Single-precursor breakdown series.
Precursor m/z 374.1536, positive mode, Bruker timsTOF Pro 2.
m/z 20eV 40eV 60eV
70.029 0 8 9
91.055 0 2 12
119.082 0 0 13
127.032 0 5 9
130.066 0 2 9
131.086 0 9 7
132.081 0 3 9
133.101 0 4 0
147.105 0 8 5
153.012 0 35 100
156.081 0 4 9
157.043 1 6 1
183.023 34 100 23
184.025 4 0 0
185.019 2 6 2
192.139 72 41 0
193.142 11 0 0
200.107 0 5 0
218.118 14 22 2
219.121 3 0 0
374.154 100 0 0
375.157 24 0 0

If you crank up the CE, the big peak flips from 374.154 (C19H24N3O3S+) to 153.012 (C6H5N2OS+).
Question: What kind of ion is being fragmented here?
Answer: [M+H]+
Question: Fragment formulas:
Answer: 218.118 C13H16NO2+, 192.139 C12H18NO+, 153.012 C6H5N2OS+, 91.055 C7H7+
Question: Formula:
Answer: C19H23N3O3S
Question: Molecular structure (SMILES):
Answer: CCc1ccc(C2CN(C(=O)Nc3nc4c(s3)COCC4)CCO2)cc1
Question: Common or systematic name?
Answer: 2-(4-ethylphenyl)-N-{4H,6H,7H-pyrano[4,3-d][1,3]thiazol-2-yl}morpholine-4-carboxamide
